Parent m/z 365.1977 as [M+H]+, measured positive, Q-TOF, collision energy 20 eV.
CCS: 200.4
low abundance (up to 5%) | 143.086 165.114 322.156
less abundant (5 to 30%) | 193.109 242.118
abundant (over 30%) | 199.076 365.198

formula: C21H24N4O2
precursor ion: C21H25N4O2+
groups: amide; benzene ring; piperazine; furan; pyrazole
smiles: C(=O)(c1ccc(-c2ccc(CC)cc2)o1)N1CCN(c2cnn(C)c2)CC1
